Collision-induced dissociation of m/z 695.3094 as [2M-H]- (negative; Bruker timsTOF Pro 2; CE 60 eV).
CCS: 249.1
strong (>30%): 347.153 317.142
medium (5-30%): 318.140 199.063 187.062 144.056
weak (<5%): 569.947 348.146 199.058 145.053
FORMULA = C20H20N4O2
FRAGMENTS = 347.153 C20H19N4O2-; 317.142 C19H17N4O-; 199.063 C10H7N4O-; 187.062 C9H7N4O-; 144.056 C8H6N3-
RDBE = 13
GROUPS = amide; alcohol; benzene ring; pyrrolidine
SMILES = O=C(c1ccc(-c2ncn[nH]2)cc1)N1CCC(CO)(c2ccccc2)C1
